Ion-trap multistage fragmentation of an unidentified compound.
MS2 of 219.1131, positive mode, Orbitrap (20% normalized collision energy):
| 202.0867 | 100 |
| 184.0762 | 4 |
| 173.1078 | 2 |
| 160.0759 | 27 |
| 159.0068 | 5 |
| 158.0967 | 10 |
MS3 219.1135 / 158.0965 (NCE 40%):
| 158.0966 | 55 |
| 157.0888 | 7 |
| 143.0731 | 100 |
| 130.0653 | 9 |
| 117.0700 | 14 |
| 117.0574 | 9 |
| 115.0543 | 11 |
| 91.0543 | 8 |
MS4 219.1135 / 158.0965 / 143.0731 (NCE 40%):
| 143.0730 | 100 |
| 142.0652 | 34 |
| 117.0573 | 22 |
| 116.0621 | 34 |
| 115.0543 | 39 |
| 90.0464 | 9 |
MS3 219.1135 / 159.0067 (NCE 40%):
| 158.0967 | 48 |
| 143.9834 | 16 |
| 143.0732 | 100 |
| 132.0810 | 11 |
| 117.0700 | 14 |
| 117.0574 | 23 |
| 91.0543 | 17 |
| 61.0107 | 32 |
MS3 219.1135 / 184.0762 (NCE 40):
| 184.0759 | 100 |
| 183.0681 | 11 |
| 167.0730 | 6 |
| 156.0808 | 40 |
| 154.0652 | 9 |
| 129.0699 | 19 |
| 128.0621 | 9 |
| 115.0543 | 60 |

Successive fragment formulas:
C12H15N2O2+, minus CH3NO2 gives C11H12N+, minus CH3 gives C10H9N+
C12H15N2O2+, minus H5NO gives C12H10NO+
What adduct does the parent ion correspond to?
[M+H]+
What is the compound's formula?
C12H14N2O2
Where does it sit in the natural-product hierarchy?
Amino acids and Peptides / Small peptides
Molecule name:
1-Methyl-L-tryptophan
Top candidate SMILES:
Cn1cc(CC(N)C(=O)O)c2ccccc21
Organisms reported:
Aspergillus fumigatus
